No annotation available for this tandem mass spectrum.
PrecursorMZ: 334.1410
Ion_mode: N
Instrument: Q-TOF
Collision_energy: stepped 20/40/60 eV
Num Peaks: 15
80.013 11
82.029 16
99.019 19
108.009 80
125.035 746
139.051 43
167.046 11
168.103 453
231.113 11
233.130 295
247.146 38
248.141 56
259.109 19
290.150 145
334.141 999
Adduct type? [M-H]-
Best-matching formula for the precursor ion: C16H20N3O5-
Which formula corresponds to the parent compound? C16H21N3O5
Structural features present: carboxylic acid; amide; pyrrolidine; pyrimidine
Predicted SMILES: Cn1c(=O)ccn(CC(=O)N2C(C(=O)O)CC3CCCCC32)c1=O
State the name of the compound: 1-[2-(3-methyl-2,4-dioxo-1,2,3,4-tetrahydropyrimidin-1-yl)acetyl]-octahydro-1H-indole-2-carboxylic acid
